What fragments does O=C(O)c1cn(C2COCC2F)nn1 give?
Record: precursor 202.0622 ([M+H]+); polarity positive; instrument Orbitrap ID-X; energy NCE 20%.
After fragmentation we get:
202.0622 999 C7H9FN3O3+
116.0503 213
89.0394 79 C4H6FO+
